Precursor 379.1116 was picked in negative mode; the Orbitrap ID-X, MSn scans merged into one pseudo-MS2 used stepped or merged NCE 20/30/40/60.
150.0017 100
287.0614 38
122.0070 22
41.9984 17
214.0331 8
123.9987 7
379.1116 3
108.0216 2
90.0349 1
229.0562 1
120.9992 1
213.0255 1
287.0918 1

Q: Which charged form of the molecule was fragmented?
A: [M-H]-
Q: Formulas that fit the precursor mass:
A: C12H24Cl2F2N4O3 (-1.3 ppm), C18H18F2N2O5 (+1.3 ppm), C21H20N2O3S (-1.5 ppm), C21H23ClF2S (+3.1 ppm), C14H26ClN4O2PS (-3.6 ppm); 70 CHNOPSFCl formulas within 5 ppm
Q: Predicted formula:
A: C21H20N2O3S
Q: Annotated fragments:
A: 150.0017 C7H4NOS-, 122.0070 C6H4NS-, 41.9984 CNO-
Q: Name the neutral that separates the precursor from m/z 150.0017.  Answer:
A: C14H15NO2
Q: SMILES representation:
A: COc1ccc(OCC(=O)Nc2ccc(SCc3cccnc3)cc2)cc1
